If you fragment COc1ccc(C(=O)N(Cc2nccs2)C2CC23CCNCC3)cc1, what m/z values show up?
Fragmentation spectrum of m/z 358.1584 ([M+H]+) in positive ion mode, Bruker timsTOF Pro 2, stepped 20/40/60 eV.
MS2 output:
(358.159 61%); (249.070 2%); (135.045 100%); (107.050 9%); (92.027 4%)
(77.040 9%)
Ion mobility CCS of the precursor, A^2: 185.9
